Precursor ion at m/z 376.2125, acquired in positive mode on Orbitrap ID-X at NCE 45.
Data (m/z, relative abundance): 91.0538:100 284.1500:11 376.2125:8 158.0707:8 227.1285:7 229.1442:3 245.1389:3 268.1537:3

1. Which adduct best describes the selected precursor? [M+H]+
2. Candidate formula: C22H25N5O
3. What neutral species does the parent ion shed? C7H8 (toluene) to 284.1500
4. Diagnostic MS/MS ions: 91.0538 = benzyl/tropylium
5. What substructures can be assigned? amide, benzene ring, pyridine, pyrrolidine, pyrimidine
6. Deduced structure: Cc1cc(C)c2c(N3CCCC3)nc(C(=O)N(C)Cc3ccccc3)nc2n1
7. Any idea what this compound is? N-BENZYL-N,5,7-TRIMETHYL-4-(PYRROLIDIN-1-YL)PYRIDO[2,3-D]PYRIMIDINE-2-CARBOXAMIDE
